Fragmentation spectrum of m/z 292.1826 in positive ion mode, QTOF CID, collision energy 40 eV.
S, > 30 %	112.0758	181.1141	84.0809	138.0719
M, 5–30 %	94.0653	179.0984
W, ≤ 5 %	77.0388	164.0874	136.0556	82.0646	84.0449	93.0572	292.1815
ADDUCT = [M+H]+
FORMULA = C16H22FN3O
GROUPS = amide; secondary amine; aniline nitrogen; benzene ring; piperidine; piperazine; aryl fluoride
SMILES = O=C(C1CCNCC1)N1CCN(c2ccc(F)cc2)CC1
NAME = 1-(4-fluorophenyl)-4-(piperidine-4-carbonyl)piperazine
